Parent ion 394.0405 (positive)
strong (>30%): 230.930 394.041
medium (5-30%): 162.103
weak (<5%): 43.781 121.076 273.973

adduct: [M+H]+
formula: C16H16IN3O
precursor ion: C16H17IN3O+
fragments: 273.973 C9H9INO+, 230.930 C7H4IO+, 162.103 C9H12N3+
smiles: O=C(c1cccc(I)c1)N1CCN(c2ccccn2)CC1
instrument: Orbitrap ID-X
collision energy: NCE 20%
